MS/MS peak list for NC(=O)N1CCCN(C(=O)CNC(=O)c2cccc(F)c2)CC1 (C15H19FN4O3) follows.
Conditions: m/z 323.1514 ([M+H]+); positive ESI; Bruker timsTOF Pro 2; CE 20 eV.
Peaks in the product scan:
99.091, 3.4 <C5H11N2+>
101.108, 88.9 <C5H13N2+>
123.024, 6.0 <C7H4FO+>
127.087, 100.0 <C6H11N2O+>
144.113, 26.0 <C6H14N3O+>
152.050, 8.6 <C8H7FNO+>
180.046, 17.2 <C9H7FNO2+>
185.092, 3.5
280.145, 32.9 <C14H19FN3O2+>
305.141, 3.6 <C15H18FN4O2+>
306.125, 22.2 <C15H17FN3O3+>
323.152, 41.5 <C15H20FN4O3+>
